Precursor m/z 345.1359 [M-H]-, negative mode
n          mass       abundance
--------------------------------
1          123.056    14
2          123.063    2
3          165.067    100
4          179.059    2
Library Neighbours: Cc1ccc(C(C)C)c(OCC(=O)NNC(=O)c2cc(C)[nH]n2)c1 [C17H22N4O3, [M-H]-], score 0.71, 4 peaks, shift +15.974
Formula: C17H19FN4O3
Fragments: 165.067 C8H9N2O2-; 123.056 C6H7N2O-
Smiles: CC(=O)NCc1cc(OC2CCN(C(=O)c3cc(F)c[nH]3)C2)ccn1
Instrument: Bruker timsTOF Pro 2
Collision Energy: 20 eV
Ccs: 174.9
